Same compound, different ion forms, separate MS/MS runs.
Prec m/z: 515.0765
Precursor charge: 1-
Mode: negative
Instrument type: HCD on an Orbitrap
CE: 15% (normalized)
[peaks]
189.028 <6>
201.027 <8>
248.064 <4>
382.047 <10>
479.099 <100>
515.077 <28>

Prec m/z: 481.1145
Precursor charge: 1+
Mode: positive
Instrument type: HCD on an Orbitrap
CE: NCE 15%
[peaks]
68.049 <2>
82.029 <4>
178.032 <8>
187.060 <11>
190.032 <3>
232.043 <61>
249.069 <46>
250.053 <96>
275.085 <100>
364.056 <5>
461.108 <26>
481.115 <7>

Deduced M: 480.1071 from 515.0765 as [M+Cl]-, 480.1072 from 481.1145 as [M+H]+.
{"formula": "C21H19F3N4O4S", "fragments": "from the [M+H]+ precursor, 461.108 C21H19F2N4O4S+; 364.056 C16H12F2N3O3S+; 275.085 C14H15N2O2S+; 249.069 C12H13N2O2S+; 232.043 C12H10NO2S+", "smiles": "Cc1cc(CSc2ccccc2C(=O)NCCNc2ccc(C(F)(F)F)cc2[N+](=O)[O-])on1"}
